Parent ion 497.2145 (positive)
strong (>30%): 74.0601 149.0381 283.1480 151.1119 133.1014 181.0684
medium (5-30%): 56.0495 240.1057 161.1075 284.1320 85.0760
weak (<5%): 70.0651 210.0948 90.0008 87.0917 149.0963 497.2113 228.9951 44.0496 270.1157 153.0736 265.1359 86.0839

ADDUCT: [M+H]+
FORMULA: C24H36N2O5S2
SMILES: Cc1cc(C)c(C)c(S(=O)(=O)NCCN(CCO)S(=O)(=O)c2c(C)c(C)cc(C)c2C)c1C
INSTRUMENT: Orbitrap ID-X
COLLISION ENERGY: NCE 30%
